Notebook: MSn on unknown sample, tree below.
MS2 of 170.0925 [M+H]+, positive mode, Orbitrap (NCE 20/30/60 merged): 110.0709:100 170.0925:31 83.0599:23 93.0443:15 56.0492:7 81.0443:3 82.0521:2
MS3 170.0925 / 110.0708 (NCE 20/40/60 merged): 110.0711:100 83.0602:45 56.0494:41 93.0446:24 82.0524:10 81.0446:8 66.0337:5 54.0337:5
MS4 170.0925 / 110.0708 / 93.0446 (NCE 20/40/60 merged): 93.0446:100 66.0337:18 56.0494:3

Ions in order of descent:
C7H12N3O2+, minus C2H4O2 gives C5H8N3+, minus H3N gives C5H5N2+
1. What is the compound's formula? C7H11N3O2
2. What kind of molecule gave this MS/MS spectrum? Organic acids and derivatives > Carboxylic acids and derivatives
3. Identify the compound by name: Histidine methyl ester
4. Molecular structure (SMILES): COC(=O)C(N)Cc1cnc[nH]1
